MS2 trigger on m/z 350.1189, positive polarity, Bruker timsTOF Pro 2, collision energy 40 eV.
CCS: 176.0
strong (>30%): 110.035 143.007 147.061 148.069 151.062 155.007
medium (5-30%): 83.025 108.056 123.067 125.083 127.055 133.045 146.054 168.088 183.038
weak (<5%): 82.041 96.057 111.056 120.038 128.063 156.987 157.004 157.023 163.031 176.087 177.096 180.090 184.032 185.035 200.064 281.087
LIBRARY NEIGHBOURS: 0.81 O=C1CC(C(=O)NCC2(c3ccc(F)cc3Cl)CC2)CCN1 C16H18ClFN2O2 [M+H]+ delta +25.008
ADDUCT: [M+H]+
NEUTRAL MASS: 349.1106
FORMULA: C16H17ClFN5O
NAME: N-{[1-(2-chloro-4-fluorophenyl)cyclopropyl]methyl}-5H,6H,7H,8H-[1,2,4]triazolo[1,5-a]pyrazine-7-carboxamide
SMILES: O=C(NCC1(c2ccc(F)cc2Cl)CC1)N1CCn2ncnc2C1
